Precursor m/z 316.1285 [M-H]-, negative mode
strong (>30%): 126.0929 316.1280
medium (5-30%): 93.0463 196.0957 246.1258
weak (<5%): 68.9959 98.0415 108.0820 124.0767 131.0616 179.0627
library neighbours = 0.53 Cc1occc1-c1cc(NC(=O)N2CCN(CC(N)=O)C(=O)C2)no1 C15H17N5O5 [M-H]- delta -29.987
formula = C14H18F3N3O2
groups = urea; pyridine; morpholine; trifluoromethyl
smiles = CC1(C)CN(C(=O)Nc2cccnc2)CC(C)(C(F)(F)F)O1
instrument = Bruker timsTOF Pro 2
collision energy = stepped 20/40/60 eV
ccs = 169.6
